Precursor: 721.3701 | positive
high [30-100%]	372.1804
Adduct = [2M+Na]+
Neutral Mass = 349.1903
Formula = C20H23N5O
Instrument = Bruker timsTOF Pro 2
Collision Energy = stepped 20/40/60 eV
Ccs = 280.1
